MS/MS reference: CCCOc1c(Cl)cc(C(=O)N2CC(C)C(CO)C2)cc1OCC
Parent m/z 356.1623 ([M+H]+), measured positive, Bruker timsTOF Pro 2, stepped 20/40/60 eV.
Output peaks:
intense: m/z 170.9857,199.0166 [C9H8ClO3+],356.1635 [C18H27ClNO4+]
moderate: m/z 142.9905,241.0635 [C12H14ClO3+]
faint: m/z 81.0707 [C6H9+],107.0136 [C6H3O2+],114.9954,142.0874 [C7H12NO2+],182.9854,314.1158 [C15H21ClNO4+]
Ion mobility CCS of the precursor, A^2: 190.7
